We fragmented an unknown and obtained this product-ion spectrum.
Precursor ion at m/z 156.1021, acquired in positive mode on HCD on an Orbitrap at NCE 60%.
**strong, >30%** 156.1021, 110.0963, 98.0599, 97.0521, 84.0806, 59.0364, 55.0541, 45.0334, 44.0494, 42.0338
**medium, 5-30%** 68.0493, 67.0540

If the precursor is [M+H]+, then M = 156.1021 - 1.0073 = 155.0948 Da.
At 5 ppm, C8H13NO2 stands as the lone formula (error +1.3 ppm, RDBE 3).
Fragment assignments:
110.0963 C7H12N+, loss of CH2O2
84.0806 C5H10N+, loss of C3H4O2; tetrahydropyridinium (piperidine type)
55.0541 C4H7+, loss of C4H7NO2
44.0494 C2H6N+, loss of C6H8O2
42.0338 C2H4N+, loss of C6H10O2
What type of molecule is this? Oxazinanes / Morpholines
Assigned: Scopine / C8H13NO2 / CN1C2CC(O)CC1C1OC12
